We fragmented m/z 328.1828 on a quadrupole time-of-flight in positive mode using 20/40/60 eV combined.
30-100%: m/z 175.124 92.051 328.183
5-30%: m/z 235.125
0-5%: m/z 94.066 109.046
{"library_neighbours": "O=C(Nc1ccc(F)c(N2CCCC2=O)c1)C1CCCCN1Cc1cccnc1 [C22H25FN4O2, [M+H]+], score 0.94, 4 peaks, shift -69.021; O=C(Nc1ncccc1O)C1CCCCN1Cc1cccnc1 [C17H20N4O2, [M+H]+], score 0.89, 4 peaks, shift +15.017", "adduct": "[M+H]+", "formula": "C19H22FN3O", "fragments": "235.125 C13H16FN2O+", "diagnostic_ions": "109.046 = fluorobenzyl", "groups": "amide; tertiary amine; benzene ring; pyridine; piperidine; aryl fluoride", "smiles": "O=C(NCc1ccc(F)cc1)C1CCCCN1Cc1cccnc1", "name": "N-[(4-fluorophenyl)methyl]-1-[(pyridin-3-yl)methyl]piperidine-2-carboxamide"}
